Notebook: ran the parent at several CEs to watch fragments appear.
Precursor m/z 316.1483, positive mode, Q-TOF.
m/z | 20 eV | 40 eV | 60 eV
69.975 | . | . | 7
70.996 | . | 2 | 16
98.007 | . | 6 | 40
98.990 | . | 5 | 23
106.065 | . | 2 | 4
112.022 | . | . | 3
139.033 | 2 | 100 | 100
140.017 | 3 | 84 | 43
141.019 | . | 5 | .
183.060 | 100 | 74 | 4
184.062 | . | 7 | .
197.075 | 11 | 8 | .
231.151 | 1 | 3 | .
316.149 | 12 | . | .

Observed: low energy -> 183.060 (C8H11N2OS+) base peak; high energy -> 139.033 (C6H7N2S+) base peak.
Adduct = [M+H]+
Fragments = 197.075 C9H13N2OS+; 183.060 C8H11N2OS+; 140.017 C6H6NOS+; 139.033 C6H7N2S+; 98.007 C4H4NS+
Formula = C17H21N3OS
Smiles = Cc1nc(C(=O)N2CCN(C)CC2c2ccccc2)c(C)s1
